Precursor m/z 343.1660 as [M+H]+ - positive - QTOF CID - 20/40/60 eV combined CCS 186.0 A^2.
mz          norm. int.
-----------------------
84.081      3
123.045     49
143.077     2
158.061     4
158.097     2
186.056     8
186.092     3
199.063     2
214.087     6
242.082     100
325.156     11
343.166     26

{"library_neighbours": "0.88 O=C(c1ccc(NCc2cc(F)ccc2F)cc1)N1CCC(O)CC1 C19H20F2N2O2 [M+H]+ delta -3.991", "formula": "C19H22N2O4", "fragments": "325.156 C19H21N2O3+, 242.082 C14H12NO3+, 214.087 C13H12NO2+, 186.056 C11H8NO2+, 123.045 C7H7O2+", "diagnostic_ions": "84.081 = tetrahydropyridinium (piperidine type)", "smiles": "CCc1ccc(C(=O)Nc2cccc(C(=O)N3CCCC(O)C3)c2)o1", "name": "5-ethyl-N-[3-(3-hydroxypiperidine-1-carbonyl)phenyl]furan-2-carboxamide"}
